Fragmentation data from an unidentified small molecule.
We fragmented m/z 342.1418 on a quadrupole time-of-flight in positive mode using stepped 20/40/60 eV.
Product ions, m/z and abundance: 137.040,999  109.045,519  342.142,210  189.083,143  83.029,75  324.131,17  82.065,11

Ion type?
[M+H]+
Best-fit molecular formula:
C19H17F2N3O
Structure, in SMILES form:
c1cc(CCNC(=O)c2ccc(F)cc2C)nn1-c1ccc(F)cc1
